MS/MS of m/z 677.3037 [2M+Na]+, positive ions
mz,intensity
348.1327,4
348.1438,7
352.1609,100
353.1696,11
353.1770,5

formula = C18H21N3O3
precursor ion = C36H42N6NaO6+
instrument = Bruker timsTOF Pro 2
collision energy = 20 eV
